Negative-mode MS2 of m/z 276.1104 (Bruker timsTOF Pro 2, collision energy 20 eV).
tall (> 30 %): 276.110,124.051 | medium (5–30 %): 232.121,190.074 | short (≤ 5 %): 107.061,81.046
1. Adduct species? [M-H]-
2. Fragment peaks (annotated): 232.121 C11H14N5O-, 190.074 C8H8N5O-, 124.051 C5H6N3O-
3. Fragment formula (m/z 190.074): C8H8N5O-
4. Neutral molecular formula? C12H15N5O3
5. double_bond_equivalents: 8
6. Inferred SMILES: Cn1cc(C(=O)Nc2ccn(C(C)(C)C(=O)O)n2)cn1
